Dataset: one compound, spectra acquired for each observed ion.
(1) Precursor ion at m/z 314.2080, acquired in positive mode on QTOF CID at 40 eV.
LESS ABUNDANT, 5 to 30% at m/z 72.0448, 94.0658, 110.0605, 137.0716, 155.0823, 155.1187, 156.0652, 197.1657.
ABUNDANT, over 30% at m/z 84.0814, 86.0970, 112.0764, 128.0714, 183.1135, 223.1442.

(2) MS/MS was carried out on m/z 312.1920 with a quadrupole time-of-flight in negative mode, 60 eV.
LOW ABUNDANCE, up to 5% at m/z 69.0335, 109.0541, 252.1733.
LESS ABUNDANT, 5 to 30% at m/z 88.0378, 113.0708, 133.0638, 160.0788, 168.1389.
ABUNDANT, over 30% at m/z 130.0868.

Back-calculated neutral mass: 313.2007 from 314.2080 as [M+H]+; 313.1993 from 312.1920 as [M-H]-.
1. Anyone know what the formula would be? C15H27N3O4
2. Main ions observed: from the [M+H]+ precursor, 183.1135 C9H15N2O2+, 128.0714 C6H10NO2+, 112.0764 C6H10NO+, 86.0970 C5H12N+, 84.0814 C5H10N+
3. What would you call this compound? 2-{[1-(dimethylcarbamoyl)piperidin-3-yl]formamido}-3,3-dimethylbutanoic acid
4. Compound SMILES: CN(C)C(=O)N1CCCC(C(=O)NC(C(=O)O)C(C)(C)C)C1
